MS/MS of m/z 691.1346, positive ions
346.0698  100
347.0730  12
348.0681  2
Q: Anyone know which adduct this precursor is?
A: [2M+H]+
Q: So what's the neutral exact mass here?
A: 345.0617
Q: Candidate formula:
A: C13H16FN3O3S2
Q: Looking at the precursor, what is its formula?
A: C26H33F2N6O6S4+
Q: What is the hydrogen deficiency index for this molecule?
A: 7
Q: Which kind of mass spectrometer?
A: Bruker timsTOF Pro 2
Q: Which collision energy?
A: 20 eV
Q: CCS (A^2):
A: 252.9
